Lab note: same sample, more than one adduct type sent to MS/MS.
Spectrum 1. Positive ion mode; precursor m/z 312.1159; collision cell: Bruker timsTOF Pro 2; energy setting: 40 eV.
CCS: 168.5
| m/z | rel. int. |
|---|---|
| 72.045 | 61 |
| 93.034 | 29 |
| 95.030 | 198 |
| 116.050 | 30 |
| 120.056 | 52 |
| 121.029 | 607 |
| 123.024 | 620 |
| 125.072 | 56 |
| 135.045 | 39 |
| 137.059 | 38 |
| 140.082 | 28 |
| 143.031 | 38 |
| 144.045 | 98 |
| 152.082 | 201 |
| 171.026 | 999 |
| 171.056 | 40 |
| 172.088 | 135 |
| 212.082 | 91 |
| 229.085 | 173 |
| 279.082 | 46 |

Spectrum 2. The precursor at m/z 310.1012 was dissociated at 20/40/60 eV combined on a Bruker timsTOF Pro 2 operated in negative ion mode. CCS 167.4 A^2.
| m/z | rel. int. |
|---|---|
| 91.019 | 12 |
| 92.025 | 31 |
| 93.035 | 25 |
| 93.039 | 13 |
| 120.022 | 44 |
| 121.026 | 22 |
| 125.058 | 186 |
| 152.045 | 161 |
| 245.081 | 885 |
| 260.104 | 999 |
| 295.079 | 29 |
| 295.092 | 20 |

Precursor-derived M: 311.1086 from 312.1159 as [M+H]+, 311.1085 from 310.1012 as [M-H]-.
Question: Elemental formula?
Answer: C14H15F2N3O3
Question: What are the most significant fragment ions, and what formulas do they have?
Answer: from the [M+H]+ precursor, 212.082 C12H10N3O+; 171.026 C8H5F2O2+; 152.082 C7H10N3O+; 123.024 C7H4FO+; 121.029 C7H5O2+
Question: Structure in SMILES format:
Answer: COc1c(NC(=O)c2ccccc2OC(F)F)c(C)nn1C
